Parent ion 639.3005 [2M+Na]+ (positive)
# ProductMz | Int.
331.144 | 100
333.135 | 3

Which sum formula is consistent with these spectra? C16H24N2O2S
State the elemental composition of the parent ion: C32H48N4NaO4S2+
Instrument: Bruker timsTOF Pro 2
Collision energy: 60 eV
CCS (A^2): 252.4
